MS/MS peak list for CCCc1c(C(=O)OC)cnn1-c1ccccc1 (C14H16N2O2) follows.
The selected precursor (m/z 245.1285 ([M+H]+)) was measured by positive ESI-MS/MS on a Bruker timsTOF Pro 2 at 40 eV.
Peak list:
strong (>30%): 77.0392 91.0547 104.0498 117.0584 130.0657 146.0972 157.0767 158.0838 159.0917 171.0563 171.0924 213.1034
CCS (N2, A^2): 154.9
